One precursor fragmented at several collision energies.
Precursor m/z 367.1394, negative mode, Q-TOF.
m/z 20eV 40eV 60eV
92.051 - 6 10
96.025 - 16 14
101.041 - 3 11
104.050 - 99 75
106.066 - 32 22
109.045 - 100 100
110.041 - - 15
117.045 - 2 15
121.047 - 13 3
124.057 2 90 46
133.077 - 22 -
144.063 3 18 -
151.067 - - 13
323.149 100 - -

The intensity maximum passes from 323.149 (C16H18F3N4-) at low energy to 109.045 (C7H6F-) at high energy.
{"adduct": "[M-H]-", "fragments": "323.149 C16H18F3N4-; 109.045 C7H6F-", "formula": "C17H19F3N4O2", "smiles": "O=C(O)c1nnn(C2CCN(CCc3cccc(F)c3)CC2)c1C(F)F"}
